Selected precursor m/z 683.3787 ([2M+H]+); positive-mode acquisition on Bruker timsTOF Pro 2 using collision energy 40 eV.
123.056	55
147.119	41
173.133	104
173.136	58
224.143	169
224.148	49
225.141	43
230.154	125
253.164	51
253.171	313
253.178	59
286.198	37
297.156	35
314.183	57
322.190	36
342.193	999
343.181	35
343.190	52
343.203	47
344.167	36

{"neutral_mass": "341.1852", "formula": "C18H23N5O2", "groups": "amide; benzene ring", "smiles": "CC(C)Cc1ccc(CC(=O)N2CC(n3cc(C(N)=O)nn3)C2)cc1", "name": "1-(1-{2-[4-(2-methylpropyl)phenyl]acetyl}azetidin-3-yl)-1H-1,2,3-triazole-4-carboxamide"}
